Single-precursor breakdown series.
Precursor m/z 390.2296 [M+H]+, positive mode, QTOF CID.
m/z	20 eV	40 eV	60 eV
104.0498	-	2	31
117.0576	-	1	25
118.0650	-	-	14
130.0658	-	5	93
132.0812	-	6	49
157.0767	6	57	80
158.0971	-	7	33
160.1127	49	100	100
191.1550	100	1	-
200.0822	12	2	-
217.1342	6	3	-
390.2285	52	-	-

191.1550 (C12H19N2+) is most intense at low collision energy but is overtaken by 160.1127 (C11H14N+) at high collision energy.
1. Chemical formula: C23H27N5O
2. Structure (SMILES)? c1cccc(N2CCCC(N(C)C(=O)NCc3ccccc3-n3cccn3)C2)c1
